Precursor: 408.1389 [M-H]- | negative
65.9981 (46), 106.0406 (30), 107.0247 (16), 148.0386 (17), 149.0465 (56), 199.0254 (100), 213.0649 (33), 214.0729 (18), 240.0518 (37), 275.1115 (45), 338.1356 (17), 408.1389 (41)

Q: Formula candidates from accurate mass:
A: C17H18F3N7O2 (-3.0 ppm), C18H22F2N5O2P (-4.3 ppm), C15H25F5NO4P (+5.0 ppm); 75 CHNOPSFCl formulas within 5 ppm
Q: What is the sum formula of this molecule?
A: C17H18F3N7O2
Q: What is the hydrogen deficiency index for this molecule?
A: 11
Q: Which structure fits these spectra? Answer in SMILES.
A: Cc1c(C(=O)N2CCN(CC(F)(F)F)CC2)cnn1-c1nn2cccc2c(=O)[nH]1
Q: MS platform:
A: Orbitrap ID-X
Q: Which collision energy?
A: NCE 60%
